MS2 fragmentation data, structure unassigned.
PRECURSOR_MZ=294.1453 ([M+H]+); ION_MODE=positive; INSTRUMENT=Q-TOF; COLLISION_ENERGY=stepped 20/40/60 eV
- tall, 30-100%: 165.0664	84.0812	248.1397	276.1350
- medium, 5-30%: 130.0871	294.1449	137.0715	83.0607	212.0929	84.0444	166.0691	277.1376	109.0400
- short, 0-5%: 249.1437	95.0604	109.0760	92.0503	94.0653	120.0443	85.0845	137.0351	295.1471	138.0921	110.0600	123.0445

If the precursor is [M+H]+, then M = 294.1453 - 1.0073 = 293.1380 Da.
Got 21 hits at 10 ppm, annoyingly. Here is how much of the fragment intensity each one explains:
C14H19N3O4 +1.6 ppm, 94%
C9H20ClN7O2 +4.5 ppm, 60%
C8H20N7O3P +5.1 ppm, 70%
The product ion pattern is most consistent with C14H19N3O4 (mass error +1.6 ppm, RDBE 7).
Peak-by-peak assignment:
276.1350 C14H18N3O3+, loss of water (H2O)
248.1397 C13H18N3O2+, loss of formic acid (or H2O + CO) (CH2O2)
165.0664 C8H9N2O2+, loss of C6H11NO2
137.0715 C7H9N2O+, loss of C7H11NO3
130.0871 C6H12NO2+, loss of C8H8N2O2
109.0400 C5H5N2O+, loss of C9H15NO3
84.0812 C5H10N+, loss of C9H10N2O4; tetrahydropyridinium (piperidine type)
84.0444 C4H6NO+, loss of C10H14N2O3
83.0607 C4H7N2+, loss of C10H13NO4
Fragments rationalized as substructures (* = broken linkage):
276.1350 *C(=O)C1CCCCN1C(=O)CCc1nc(C2CC2)no1
248.1397 *C1CCCCN1C(=O)CCc1nc(C2CC2)no1
165.0664 *C(=O)CCc1nc(C2CC2)no1
137.0715 *CCc1nc(C2CC2)no1
Final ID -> O=C(O)C1CCCCN1C(=O)CCc1nc(C2CC2)no1 | C14H19N3O4
WARNING: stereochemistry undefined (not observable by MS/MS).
